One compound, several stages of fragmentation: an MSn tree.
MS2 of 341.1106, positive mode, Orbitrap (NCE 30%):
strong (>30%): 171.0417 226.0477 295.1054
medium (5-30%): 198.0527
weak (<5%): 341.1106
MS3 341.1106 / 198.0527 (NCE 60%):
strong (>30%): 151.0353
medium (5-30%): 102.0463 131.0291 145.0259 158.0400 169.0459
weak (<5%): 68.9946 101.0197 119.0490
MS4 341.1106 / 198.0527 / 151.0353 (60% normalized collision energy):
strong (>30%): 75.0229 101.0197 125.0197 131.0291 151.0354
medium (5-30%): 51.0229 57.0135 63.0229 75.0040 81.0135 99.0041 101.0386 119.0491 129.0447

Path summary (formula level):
C16H16F3N2O3+, minus C6H9NO3 gives C10H7F3N+, minus CH2FN gives C9H5F2+
Selected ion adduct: [M+H]+. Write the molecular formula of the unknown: C16H15F3N2O3. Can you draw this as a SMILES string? O=C(O)C1CCCN1Cc1coc(-c2ccccc2C(F)(F)F)n1.
